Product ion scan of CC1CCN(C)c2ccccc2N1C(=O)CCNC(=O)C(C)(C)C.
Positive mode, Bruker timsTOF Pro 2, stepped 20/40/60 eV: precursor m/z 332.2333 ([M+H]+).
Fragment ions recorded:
peakList <- data.frame(m_z = c(177.139, 332.234, 156.103, 135.092, 231.149, 114.092, 119.061, 133.077),
  I = c(100.0, 81.5, 44.1, 33.3, 12.4, 12.2, 8.5, 8.3),
  annotation = c("C11H17N2+", "C19H30N3O2+", "C8H14NO2+", "C8H11N2+", "C14H19N2O+", "C6H12NO+", "C7H7N2+", "C8H9N2+"))
